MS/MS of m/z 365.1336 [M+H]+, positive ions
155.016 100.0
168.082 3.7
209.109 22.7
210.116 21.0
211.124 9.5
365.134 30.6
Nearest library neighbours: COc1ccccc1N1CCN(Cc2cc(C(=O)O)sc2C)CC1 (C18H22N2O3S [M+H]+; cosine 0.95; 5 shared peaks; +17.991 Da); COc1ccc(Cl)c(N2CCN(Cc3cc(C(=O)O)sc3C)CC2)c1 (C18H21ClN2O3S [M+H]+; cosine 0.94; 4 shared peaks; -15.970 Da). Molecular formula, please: C18H21FN2O3S. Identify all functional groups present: carboxylic acid; methoxy; tertiary amine; aniline nitrogen; benzene ring; piperazine; thiophene. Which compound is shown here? 4-{[4-(4-fluoro-3-methoxyphenyl)piperazin-1-yl]methyl}-5-methylthiophene-2-carboxylic acid. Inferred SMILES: COc1cc(N2CCN(Cc3cc(C(=O)O)sc3C)CC2)ccc1F. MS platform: Bruker timsTOF Pro 2. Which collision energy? 20 eV. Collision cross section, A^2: 194.2.
